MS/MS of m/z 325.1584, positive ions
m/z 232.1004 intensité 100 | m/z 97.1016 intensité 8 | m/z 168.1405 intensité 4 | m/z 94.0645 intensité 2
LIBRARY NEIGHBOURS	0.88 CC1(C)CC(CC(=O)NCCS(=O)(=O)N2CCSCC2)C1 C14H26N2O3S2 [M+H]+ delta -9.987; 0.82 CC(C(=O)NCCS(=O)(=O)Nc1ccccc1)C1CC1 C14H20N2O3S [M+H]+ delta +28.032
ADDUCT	[M+H]+
FORMULA	C16H24N2O3S
FRAGMENTS	232.1004 C10H18NO3S+, 97.1016 C7H13+
RDBE	6
SMILES	CC1CCCC(C(=O)NCCS(=O)(=O)Nc2ccccc2)C1
INSTRUMENT	Bruker timsTOF Pro 2
COLLISION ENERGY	20 eV
CCS	193.5
